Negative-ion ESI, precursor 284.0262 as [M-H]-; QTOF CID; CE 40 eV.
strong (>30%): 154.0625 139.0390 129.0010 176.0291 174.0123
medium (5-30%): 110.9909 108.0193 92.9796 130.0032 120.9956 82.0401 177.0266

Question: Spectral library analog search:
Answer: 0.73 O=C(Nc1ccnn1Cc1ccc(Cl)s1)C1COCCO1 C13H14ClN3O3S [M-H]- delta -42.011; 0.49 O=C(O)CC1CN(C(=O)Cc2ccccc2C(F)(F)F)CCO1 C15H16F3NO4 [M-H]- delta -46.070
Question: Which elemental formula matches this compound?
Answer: C11H12ClN3O2S
Question: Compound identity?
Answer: N-{1-[(5-chlorothiophen-2-yl)methyl]-1H-pyrazol-5-yl}-2-methoxyacetamide
Question: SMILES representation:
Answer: N(C(=O)COC)c1ccnn1Cc1ccc(Cl)s1
